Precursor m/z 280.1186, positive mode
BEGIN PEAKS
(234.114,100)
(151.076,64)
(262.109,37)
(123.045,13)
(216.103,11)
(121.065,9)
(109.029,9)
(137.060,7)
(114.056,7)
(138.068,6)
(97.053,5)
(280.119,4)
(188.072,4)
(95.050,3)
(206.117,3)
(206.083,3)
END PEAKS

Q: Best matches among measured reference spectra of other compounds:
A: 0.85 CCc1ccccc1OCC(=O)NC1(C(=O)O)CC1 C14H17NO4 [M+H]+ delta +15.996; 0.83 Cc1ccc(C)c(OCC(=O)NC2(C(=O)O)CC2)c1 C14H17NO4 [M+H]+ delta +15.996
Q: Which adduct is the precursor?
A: [M+H]+
Q: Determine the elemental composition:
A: C14H17NO5
Q: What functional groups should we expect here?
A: carboxylic acid; amide; benzene ring
Q: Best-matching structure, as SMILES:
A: CCOc1ccccc1OCC(=O)NC1(C(=O)O)CC1
Q: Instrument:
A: Bruker timsTOF Pro 2
Q: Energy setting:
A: 20 eV
